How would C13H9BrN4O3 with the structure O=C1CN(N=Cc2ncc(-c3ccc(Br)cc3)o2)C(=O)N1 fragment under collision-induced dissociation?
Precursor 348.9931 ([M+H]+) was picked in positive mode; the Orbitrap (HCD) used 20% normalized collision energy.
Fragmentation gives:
Major [30-100%] | 348.9943; 277.9934
Moderate [5-30%] | 250.9822; 248.9670; 199.0744
